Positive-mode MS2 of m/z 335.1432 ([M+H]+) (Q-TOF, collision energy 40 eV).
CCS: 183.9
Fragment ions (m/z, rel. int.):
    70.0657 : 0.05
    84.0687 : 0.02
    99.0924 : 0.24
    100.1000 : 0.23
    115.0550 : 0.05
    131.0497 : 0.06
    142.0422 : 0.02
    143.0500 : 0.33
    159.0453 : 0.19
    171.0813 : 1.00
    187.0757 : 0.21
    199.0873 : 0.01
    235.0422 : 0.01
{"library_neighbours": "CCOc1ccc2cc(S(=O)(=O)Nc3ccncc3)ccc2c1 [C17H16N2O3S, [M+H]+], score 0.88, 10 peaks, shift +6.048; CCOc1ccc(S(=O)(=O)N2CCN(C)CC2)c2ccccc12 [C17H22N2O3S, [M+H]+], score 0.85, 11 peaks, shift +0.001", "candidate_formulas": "C17H19F5O (+0.9 ppm), C17H22N2O3S (+2.4 ppm), C11H24F2N2O5S (-4.4 ppm), C11H25Cl2FN4O2 (+6.2 ppm); 63 CHNOPSFCl formulas within 10 ppm", "formula": "C17H22N2O3S", "groups": "tertiary amine; sulfonamide; benzene ring; piperazine", "smiles": "CCOc1ccc2cc(S(=O)(=O)N3CCN(C)CC3)ccc2c1", "name": "1-[(6-ethoxynaphthalen-2-yl)sulfonyl]-4-methylpiperazine"}
